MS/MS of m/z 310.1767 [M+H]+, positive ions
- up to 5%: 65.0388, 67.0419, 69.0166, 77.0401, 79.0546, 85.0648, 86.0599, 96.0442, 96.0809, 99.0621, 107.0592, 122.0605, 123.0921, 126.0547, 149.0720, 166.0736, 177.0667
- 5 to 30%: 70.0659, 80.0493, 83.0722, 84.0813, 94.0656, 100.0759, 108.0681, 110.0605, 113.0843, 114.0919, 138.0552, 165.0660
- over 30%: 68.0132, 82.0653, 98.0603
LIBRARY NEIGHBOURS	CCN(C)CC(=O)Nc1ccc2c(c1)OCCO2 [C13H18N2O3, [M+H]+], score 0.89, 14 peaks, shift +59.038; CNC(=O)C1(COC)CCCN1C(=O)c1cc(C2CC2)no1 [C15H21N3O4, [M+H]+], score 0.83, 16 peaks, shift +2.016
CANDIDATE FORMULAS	C15H23N3O4 (+1.8 ppm), C18H22F3N (-3.3 ppm), C15H23F4NO (-7.0 ppm), C15H24ClN5 (-8.4 ppm), C10H21F2N7O2 (-9.9 ppm); 21 CHNOPSFCl formulas within 10 ppm
FORMULA	C15H23N3O4
FRAGMENTS	114.0919 C6H12NO+; 100.0759 C5H10NO+; 98.0603 C5H8NO+; 82.0653 C5H8N+; 68.0132 C3H2NO+
SMILES	CNC(=O)C1(COC)CCCN1C(=O)c1cc(C(C)C)no1
INSTRUMENT	Bruker timsTOF Pro 2
COLLISION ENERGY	60 eV
CCS	174.3
